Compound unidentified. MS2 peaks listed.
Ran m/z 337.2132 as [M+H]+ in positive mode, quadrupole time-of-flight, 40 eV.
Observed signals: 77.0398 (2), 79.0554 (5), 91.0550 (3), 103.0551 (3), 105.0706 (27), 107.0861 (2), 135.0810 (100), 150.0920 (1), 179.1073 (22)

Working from [M+H]+: M = 337.2132 - 1.0073 = 336.2059 Da.
Taking C18H28N2O4 from the 25 candidates at 10 ppm (+3.0 ppm error, RDBE 6).
Fragment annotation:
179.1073 C11H15O2+, loss of C7H14N2O2
135.0810 C9H11O+, loss of C9H18N2O3
105.0706 C8H9+, loss of C10H20N2O4
103.0551 C8H7+, loss of C10H22N2O4
79.0554 C6H7+, loss of C12H22N2O4
Structural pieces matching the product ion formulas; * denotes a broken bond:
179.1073 *Cc1ccc(OC)c(COCC)c1
It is 2-(1-{[3-(ethoxymethyl)-4-methoxyphenyl]methyl}-3-hydroxypiperidin-3-yl)acetamide, C18H28N2O4; SMILES string CCOCc1cc(CN2CCCC(O)(CC(N)=O)C2)ccc1OC.
